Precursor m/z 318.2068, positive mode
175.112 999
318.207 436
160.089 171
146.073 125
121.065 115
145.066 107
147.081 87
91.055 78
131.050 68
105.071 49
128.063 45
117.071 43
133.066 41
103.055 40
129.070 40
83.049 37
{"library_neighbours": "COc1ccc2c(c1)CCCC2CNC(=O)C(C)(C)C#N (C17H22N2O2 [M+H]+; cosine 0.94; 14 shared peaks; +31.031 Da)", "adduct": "[M+H]+", "formula": "C19H27NO3", "fragments": "175.112 C12H15O+; 160.089 C11H12O+; 146.073 C10H10O+", "diagnostic_ions": "91.055 = benzyl/tropylium", "smiles": "COc1ccc2c(c1)CCCC2CNC(=O)CCC1CCOC1", "instrument": "Bruker timsTOF Pro 2", "collision_energy": "stepped 20/40/60 eV", "ccs": "178.4"}
